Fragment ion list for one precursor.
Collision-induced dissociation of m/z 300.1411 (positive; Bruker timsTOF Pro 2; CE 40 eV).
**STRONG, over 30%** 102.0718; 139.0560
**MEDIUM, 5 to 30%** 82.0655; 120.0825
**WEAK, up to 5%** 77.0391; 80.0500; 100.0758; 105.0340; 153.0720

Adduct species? [M+H]+. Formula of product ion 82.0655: C5H8N+. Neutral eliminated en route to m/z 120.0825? C10H9FO2. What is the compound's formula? C15H19F2NO3. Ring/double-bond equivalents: 6. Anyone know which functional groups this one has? amide, alcohol, methoxy, benzene ring, pyrrolidine, aryl fluoride. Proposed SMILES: COc1ccc(CCC(=O)N2CC(F)CC2CO)cc1F.
